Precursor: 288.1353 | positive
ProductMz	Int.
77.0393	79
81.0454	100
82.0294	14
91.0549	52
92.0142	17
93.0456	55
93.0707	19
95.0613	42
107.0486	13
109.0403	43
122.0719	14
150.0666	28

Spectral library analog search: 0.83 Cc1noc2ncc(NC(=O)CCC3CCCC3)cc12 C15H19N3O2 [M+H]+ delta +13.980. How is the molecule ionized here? [M+H]+. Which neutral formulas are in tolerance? C8H23ClN5O2P (+0.8 ppm), C15H17N3O3 (+3.6 ppm), C12H21ClF3NO (+5.7 ppm), C12H21N3O3S (-8.1 ppm), C8H14FN9O2 (+9.0 ppm); 28 CHNOPSFCl formulas within 10 ppm. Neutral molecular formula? C15H17N3O3. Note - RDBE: 9. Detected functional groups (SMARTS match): amide, pyridine. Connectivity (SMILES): Cc1noc2ncc(NC(=O)CC3CC4CCC3O4)cc12. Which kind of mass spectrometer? Bruker timsTOF Pro 2. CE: 60 eV.
